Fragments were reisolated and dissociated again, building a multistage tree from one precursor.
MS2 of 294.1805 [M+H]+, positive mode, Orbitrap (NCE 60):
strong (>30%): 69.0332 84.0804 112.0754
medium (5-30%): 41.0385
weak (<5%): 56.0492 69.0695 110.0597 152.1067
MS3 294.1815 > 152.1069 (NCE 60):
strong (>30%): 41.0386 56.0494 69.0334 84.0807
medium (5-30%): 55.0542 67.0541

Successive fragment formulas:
C15H24N3O3+ -(C6H10N2O2)-> C9H14NO+
Q: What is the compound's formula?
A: C15H23N3O3
Q: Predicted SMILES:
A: CC1C(=O)NCCN1C(=O)C1CCCN(C(=O)C2CC2)C1
